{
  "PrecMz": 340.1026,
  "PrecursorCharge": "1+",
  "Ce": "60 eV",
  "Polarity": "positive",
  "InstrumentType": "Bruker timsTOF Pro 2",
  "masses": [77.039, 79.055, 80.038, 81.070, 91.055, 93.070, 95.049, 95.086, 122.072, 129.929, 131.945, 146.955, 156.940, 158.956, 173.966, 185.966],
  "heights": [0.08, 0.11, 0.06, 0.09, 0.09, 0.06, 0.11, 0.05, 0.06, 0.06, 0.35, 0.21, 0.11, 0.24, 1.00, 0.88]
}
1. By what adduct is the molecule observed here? [M+H]+
2. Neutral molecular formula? C15H22BrN3O
3. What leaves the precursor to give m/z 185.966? C10H18O
4. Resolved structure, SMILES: CC1(O)CCCCC1C1CCCN1c1ncncc1Br
5. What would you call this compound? 2-[1-(5-bromopyrimidin-4-yl)pyrrolidin-2-yl]-1-methylcyclohexan-1-ol
